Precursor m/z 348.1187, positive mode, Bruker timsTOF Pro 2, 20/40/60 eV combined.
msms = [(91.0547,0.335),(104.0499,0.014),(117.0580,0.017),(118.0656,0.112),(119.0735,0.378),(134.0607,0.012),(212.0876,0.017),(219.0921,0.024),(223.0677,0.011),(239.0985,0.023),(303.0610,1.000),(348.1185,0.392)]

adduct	[M+H]+
fragments	303.0610 C15H12FN2O2S+, 118.0656 C8H8N+, 91.0547 C7H7+
neutral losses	C2H7N (dimethylamine or ethylamine) to 303.0610
formula	C17H18FN3O2S
groups	tertiary amine, aniline nitrogen, nitrile, sulfonamide, benzene ring, aryl fluoride
smiles	Cc1ccc(CN(C)C)cc1NS(=O)(=O)c1ccc(C#N)cc1F
